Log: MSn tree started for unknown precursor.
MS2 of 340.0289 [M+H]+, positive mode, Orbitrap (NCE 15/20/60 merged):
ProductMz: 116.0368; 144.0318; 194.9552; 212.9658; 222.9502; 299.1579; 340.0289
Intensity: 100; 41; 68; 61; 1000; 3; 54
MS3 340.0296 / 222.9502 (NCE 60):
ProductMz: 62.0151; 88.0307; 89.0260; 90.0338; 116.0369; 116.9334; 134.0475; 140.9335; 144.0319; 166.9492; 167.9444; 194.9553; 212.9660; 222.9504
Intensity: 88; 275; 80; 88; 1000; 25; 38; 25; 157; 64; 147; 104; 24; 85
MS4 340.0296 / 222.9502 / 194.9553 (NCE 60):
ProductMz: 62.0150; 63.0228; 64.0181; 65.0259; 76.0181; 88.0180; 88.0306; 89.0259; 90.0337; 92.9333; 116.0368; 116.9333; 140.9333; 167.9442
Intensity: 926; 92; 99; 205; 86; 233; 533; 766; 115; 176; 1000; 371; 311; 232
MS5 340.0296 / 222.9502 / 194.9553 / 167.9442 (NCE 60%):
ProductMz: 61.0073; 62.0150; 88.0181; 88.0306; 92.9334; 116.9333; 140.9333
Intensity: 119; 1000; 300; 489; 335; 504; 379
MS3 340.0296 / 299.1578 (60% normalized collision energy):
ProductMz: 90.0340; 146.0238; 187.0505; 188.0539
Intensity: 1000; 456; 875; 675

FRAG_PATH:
C13H15BrN3O3+, minus C5H11NO2 gives C8H4BrN2O+, minus CO gives C7H4BrN2+, minus CHN gives C6H3BrN+
{"formula": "C13H14BrN3O3", "smiles": "O=C(NCC1COCCO1)c1cnn2cccc(Br)c12"}
